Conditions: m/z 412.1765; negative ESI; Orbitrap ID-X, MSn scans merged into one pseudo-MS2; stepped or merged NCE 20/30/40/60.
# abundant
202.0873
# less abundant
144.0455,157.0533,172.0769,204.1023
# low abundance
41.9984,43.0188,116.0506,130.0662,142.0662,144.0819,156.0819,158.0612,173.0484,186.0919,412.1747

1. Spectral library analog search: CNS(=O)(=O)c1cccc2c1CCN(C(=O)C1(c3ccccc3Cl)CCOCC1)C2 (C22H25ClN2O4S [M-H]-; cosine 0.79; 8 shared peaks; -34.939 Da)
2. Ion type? [M-H]-
3. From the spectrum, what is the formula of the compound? C23H27NO6
4. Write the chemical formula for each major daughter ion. 204.1023 C12H14NO2-, 202.0873 C12H12NO2-, 172.0769 C11H10NO-, 158.0612 C10H8NO-, 157.0533 C10H7NO-, 144.0455 C9H6NO-
5. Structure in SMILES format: COc1ccccc1C1(C(=O)NCCC(O)c2ccc3c(c2)OCO3)CCOCC1
